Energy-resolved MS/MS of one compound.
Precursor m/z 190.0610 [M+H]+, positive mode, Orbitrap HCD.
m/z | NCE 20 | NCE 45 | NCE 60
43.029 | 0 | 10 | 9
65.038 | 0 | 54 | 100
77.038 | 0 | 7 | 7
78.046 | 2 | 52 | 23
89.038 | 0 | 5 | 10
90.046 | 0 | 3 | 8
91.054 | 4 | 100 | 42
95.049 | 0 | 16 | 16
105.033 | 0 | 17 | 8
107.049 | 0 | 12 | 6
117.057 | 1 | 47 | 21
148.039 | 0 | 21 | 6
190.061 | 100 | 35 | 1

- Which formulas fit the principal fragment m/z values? 107.049 C7H7O+; 105.033 C7H5O+; 95.049 C6H7O+; 78.046 C6H6+
- What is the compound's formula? C9H7N3O2
- Canonical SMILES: O=C(O)c1ccc(-n2ccnn2)cc1
